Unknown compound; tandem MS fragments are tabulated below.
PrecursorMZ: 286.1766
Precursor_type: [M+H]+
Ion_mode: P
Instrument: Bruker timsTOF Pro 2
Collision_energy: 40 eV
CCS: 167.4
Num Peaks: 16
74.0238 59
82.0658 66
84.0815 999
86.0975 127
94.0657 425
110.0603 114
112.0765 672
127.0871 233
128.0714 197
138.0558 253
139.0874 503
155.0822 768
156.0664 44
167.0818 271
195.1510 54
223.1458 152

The [M+H]+ assignment implies a neutral mass of 286.1766 - 1.0073 = 285.1693 Da.
Q: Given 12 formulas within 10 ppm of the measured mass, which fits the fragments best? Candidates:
C13H23N3O4 +1.6 ppm, 100%
C14H19N7 -3.1 ppm, 33%
C16H22F3N -3.9 ppm, 33%
C11H20FN7O -7.1 ppm, 89%
C13H24ClN5 -9.5 ppm, 38%
Discriminating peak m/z 138.0558: C13H23N3O4 explains as C7H8NO2+; C11H20FN7O has no candidate.
Going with C13H23N3O4 here - most fragments fit it, +1.6 ppm off, RDBE 4.
Product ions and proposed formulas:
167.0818 C8H11N2O2+, loss of C5H13NO2
155.0822 C7H11N2O2+, loss of C6H13NO2
139.0874 C7H11N2O+, loss of C6H13NO3
138.0558 C7H8NO2+, loss of C6H16N2O2
128.0714 C6H10NO2+, loss of C7H14N2O2
127.0871 C6H11N2O+, loss of C7H13NO3
112.0765 C6H10NO+, loss of C7H14N2O3
94.0657 C6H8N+, loss of C7H16N2O4
84.0815 C5H10N+, loss of C8H14N2O4; tetrahydropyridinium (piperidine type)
Best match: CC(C)CC(NC(=O)C1CCCN(C(N)=O)C1)C(=O)O [C13H23N3O4]
